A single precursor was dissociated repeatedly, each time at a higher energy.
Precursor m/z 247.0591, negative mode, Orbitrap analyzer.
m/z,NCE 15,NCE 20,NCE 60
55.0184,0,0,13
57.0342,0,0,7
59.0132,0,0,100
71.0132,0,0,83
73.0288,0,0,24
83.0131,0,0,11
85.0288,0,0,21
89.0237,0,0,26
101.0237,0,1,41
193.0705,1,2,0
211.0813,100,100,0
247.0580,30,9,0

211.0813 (C7H15O7-) dominates at low energy and 59.0132 (C2H3O2-) at high energy.
1. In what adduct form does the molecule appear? [M+Cl]-
2. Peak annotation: 211.0813 C7H15O7-; 89.0237 C3H5O3-; 85.0288 C4H5O2-; 71.0132 C3H3O2-; 59.0132 C2H3O2-; 55.0184 C3H3O-
3. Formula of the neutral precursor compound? C7H16O7
4. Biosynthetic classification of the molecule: Carbohydrates; Saccharides
5. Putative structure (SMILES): OCC(O)C(O)C(O)C(O)C(O)CO
6. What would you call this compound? Perseitol
